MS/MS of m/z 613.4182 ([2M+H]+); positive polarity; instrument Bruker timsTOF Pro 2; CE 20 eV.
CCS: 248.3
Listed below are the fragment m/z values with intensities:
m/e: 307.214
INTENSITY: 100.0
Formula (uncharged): C16H26N4O2.
